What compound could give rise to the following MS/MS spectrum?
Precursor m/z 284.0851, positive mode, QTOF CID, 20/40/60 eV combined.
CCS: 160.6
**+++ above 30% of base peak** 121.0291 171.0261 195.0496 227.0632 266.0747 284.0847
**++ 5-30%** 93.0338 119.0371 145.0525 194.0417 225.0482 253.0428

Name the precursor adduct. [M+H]+. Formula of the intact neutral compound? C12H11F2N3O3. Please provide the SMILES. CNC(=O)Cc1noc(-c2ccc(OC(F)F)cc2)n1.
